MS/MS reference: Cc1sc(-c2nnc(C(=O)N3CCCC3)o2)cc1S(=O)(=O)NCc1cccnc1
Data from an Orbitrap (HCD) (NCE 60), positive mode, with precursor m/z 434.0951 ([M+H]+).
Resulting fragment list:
- major (>30%): 55.0539	98.0596
- moderate (5-30%): 56.0128	70.0647	107.0599	205.0968	294.0366
- minor (<5%): 55.0175	69.0331	79.0412	108.0678	191.0809
